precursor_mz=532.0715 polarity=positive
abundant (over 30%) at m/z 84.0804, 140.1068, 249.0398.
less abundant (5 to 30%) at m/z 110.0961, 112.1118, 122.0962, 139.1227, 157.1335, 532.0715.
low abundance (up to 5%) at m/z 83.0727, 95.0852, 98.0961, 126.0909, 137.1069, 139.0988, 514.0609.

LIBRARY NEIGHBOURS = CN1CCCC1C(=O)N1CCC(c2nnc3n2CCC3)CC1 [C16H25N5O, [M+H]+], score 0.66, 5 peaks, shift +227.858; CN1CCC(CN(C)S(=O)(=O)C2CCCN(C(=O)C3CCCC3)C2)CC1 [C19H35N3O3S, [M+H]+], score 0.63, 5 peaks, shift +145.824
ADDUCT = [M+H]+
FORMULA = C21H21F3IN3O2
CLASS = Benzenoids > Benzene and substituted derivatives > Benzoic acids and derivatives
SMILES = O=C(c1ccc(F)c(F)c1Nc1ccc(I)cc1F)N1CC(O)(C2CCCCN2)C1
NAME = Cobimetinib
INSTRUMENT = Orbitrap ID-X
COLLISION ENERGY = NCE 20
